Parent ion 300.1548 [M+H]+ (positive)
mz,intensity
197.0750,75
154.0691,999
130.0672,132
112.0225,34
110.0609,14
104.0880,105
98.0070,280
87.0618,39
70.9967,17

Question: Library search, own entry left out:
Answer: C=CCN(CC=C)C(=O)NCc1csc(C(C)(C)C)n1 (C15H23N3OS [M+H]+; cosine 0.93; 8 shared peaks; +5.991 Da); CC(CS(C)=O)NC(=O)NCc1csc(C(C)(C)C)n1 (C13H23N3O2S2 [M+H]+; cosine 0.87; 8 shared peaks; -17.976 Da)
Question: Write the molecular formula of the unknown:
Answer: C14H22FN3OS
Question: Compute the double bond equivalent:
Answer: 5
Question: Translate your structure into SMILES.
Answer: CC(C)(C)c1nc(CNC(=O)N2CCCC2CF)cs1
Question: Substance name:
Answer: N-[(2-tert-butyl-1,3-thiazol-4-yl)methyl]-2-(fluoromethyl)pyrrolidine-1-carboxamide
Question: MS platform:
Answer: Bruker timsTOF Pro 2
Question: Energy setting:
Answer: 40 eV
Question: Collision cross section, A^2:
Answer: 169.3
